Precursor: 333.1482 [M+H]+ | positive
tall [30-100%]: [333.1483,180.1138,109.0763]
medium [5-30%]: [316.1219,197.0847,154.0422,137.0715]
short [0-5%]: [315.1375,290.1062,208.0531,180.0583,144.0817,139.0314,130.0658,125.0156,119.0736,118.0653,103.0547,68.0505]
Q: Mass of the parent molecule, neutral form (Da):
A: 332.1404
Q: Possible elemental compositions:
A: C17H21ClN4O (+1.6 ppm), C12H21FN6O2S (-6.5 ppm), C11H26Cl2N4O3 (+8.2 ppm); 59 CHNOPSFCl formulas within 10 ppm
Q: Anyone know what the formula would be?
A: C17H21ClN4O
Q: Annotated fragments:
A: 316.1219 C17H19ClN3O+, 197.0847 C10H14ClN2+, 180.1138 C9H14N3O+, 180.0583 C10H11ClN+, 154.0422 C8H9ClN+, 137.0715 C7H9N2O+, 109.0763 C6H9N2+, 68.0505 C4H6N+
Q: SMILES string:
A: Cc1n[nH]c(C)c1CC(=O)N1CCNC(c2ccccc2Cl)C1
Q: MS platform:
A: Bruker timsTOF Pro 2
Q: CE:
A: 20/40/60 eV combined
Q: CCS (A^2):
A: 184.9
